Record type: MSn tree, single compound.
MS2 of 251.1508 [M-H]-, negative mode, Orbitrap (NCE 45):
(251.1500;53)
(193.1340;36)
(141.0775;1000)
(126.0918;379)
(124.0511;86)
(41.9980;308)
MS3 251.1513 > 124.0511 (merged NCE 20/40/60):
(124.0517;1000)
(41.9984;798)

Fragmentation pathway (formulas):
C12H19N4O2- -(C7H13NO)-> C5H6N3O-
From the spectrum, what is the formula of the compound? C12H20N4O2
Propose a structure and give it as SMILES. n1[nH]c(=O)[nH]c1CCCNC(=O)C1CCCCC1
